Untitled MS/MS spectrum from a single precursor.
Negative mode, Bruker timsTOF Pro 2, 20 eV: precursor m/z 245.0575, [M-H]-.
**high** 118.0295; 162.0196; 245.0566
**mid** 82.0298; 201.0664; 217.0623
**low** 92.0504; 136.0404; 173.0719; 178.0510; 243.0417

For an [M-H]- ion, the uncharged species has mass 245.0575 + 1.0073 = 246.0648 Da.
We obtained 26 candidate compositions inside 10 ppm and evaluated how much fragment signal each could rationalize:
C5H16ClN4O3P -0.3 ppm, 71%
C7H13F3N2O2S -0.8 ppm, 73%
C12H10N2O4 +2.9 ppm, 100%
C10H12F2N2OS +3.8 ppm, 94%
C7H11ClN6O2 +6.4 ppm, 86%
Discriminating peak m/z 201.0664: C12H10N2O4 explains as C11H9N2O2-; C10H12F2N2OS has no candidate.
Top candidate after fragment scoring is C12H10N2O4 at +2.9 ppm with RDBE 9.
Diagnostic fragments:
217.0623 C11H9N2O3-, loss of carbon monoxide (CO)
201.0664 C11H9N2O2-, loss of carbon dioxide (CO2)
173.0719 C10H9N2O-, loss of C2O3
162.0196 C8H4NO3-, loss of C4H5NO
136.0404 C7H6NO2-, loss of C5H3NO2
118.0295 C7H4NO-, loss of C5H5NO3
82.0298 C4H4NO-, loss of C8H5NO3
Here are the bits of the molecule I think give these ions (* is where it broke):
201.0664 *c1ccc(NC(=O)Cc2ccon2)cc1
162.0196 *C(=O)Nc1ccc(C(=O)O)cc1
136.0404 *Nc1ccc(C(=O)O)cc1
82.0298 *Cc1ccon1
The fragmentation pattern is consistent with O=C(Cc1ccon1)Nc1ccc(C(=O)O)cc1, formula C12H10N2O4.
